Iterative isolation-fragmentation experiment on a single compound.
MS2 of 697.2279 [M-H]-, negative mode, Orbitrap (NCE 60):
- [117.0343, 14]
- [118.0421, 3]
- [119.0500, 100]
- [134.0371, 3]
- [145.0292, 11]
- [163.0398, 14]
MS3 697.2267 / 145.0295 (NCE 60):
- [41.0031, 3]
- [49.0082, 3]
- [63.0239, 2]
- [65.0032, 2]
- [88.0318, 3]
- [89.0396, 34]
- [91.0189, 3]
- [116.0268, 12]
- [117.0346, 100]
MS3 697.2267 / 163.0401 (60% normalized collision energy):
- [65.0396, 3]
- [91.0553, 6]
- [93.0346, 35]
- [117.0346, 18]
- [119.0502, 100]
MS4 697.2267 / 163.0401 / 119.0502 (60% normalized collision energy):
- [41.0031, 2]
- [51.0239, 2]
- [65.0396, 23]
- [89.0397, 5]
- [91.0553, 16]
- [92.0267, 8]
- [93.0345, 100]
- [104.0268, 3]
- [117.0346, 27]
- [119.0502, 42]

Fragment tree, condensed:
C39H37O12-, minus C30H32O10 gives C9H5O2-
C39H37O12-, minus C30H30O9 gives C9H7O3-, minus CO2 gives C8H7O-
Elemental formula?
C39H38O12
Classification:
Lignans, neolignans and related compounds
Proposed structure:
COc1cc(C(O)C(COC(=O)C=Cc2ccc(O)cc2)Oc2c(OC)cc(C=CCOC(=O)C=Cc3ccc(O)cc3)cc2OC)ccc1O
Which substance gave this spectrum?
Dadahol A
What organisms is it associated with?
Artocarpus lacucha, Artocarpus dadah
